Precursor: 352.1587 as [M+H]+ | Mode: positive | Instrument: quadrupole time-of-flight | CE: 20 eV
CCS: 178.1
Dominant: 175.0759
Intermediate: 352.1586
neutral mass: 351.1504
fragments: 175.0759 C11H11O2+
formula: C18H25NO4S
smiles: C1CCCN(C(=O)c2cccc3c2OCC3(C)C)C1CS(C)(=O)=O
